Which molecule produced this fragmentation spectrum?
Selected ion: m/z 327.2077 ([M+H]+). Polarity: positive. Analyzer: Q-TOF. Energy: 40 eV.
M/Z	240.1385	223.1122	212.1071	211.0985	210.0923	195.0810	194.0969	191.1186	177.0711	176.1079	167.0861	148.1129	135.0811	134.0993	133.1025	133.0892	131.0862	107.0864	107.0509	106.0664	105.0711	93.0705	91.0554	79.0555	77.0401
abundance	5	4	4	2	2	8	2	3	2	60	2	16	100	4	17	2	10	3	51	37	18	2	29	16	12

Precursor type [M+H]+; M(neutral) = 327.2077 - 1.0073 = 326.2004 Da.
Of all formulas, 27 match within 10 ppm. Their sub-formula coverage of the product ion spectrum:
C17H27FN2O3 -0.5 ppm, 92%
C13H26N8S +0.9 ppm, 92%
C20H26N2O2 +3.1 ppm, 99%
C15H27ClN6 +5.7 ppm, 94%
C13H23FN8O +7.8 ppm, 99%
Candidate C20H26N2O2 preferred (+3.1 ppm, RDBE 9); candidates such as C13H23FN8O achieve the same coverage only with more heteroatom kinds.
Consistent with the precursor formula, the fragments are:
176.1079 C11H14NO+, loss of C9H13NO
148.1129 C10H14N+, loss of C10H13NO2
135.0811 C9H11O+, loss of C11H16N2O
107.0509 C7H7O+, loss of C13H20N2O
106.0664 C7H8N+, loss of C13H19NO2
105.0711 C8H9+, loss of C12H18N2O2
91.0554 C7H7+, loss of C13H20N2O2; benzyl/tropylium
Here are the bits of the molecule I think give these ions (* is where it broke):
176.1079 *Cc1cccc(NC(=O)C(C)C)c1
135.0811 *Cc1cccc(OCC)c1
This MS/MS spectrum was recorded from CCOc1cccc(CNCc2cccc(NC(=O)C(C)C)c2)c1, which has the formula C20H26N2O2.
